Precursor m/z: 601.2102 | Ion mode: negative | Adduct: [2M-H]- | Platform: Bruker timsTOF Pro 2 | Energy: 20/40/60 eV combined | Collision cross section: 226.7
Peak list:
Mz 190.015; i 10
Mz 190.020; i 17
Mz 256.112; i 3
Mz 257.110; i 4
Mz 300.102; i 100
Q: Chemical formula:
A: C12H19N3O4S
Q: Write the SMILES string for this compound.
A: CC(C)c1nc(S(=O)(=O)N2CCCC(C(=O)O)C2)c[nH]1
Q: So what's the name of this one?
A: (3R)-1-{[2-(propan-2-yl)-1H-imidazol-4-yl]sulfonyl}piperidine-3-carboxylic acid
